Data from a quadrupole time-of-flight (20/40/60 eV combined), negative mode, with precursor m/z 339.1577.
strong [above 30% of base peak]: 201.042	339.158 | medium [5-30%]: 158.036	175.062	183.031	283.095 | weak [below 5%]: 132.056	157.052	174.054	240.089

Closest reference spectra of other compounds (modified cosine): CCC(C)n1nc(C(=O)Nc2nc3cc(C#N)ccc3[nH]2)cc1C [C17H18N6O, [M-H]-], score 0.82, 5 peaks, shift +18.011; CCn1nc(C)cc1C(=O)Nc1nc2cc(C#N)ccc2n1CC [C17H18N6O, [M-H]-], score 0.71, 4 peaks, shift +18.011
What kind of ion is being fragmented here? [M-H]-
Which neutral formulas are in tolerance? C17H20N6O2 (+0.6 ppm), C14H29FN2O2S2 (-1.4 ppm), C12H21ClN10 (+3.1 ppm), C15H25N4O3P (-4.3 ppm), C12H26FN4O4P (-7.6 ppm); 45 CHNOPSFCl formulas within 10 ppm
Proposed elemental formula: C17H20N6O2
What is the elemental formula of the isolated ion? C17H19N6O2-
Annotate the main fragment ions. 201.042 C9H5N4O2-, 183.031 C9H3N4O-, 175.062 C8H7N4O-
What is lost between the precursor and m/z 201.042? C8H14N2
Elucidated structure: c12cc(C(N)=O)ccc1[nH]c(NC(=O)c1cc(C)n(C(C)CC)n1)n2
